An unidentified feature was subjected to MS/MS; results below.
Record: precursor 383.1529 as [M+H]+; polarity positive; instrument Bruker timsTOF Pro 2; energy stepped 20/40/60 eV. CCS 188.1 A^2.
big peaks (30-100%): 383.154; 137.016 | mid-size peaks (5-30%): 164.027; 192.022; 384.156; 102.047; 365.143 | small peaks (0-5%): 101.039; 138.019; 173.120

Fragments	365.143 C22H22ClN2O+; 192.022 C10H7ClNO+; 164.027 C9H7ClN+; 102.047 C8H6+; 101.039 C8H5+
Neutral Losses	H2O (water) to 365.143
Formula	C22H23ClN2O2
Smiles	OCC1(c2ccccc2)CCCN(Cc2coc(-c3cccc(Cl)c3)n2)C1
